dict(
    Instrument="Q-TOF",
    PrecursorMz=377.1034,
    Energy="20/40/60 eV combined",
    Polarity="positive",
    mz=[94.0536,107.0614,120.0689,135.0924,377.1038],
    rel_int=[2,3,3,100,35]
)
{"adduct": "[M+H]+", "formula": "C15H16N6O4S", "smiles": "O=c1[nH]c(=O)c2cc(S(=O)(=O)NCc3cn4c(n3)CCCC4)cnc2[nH]1"}
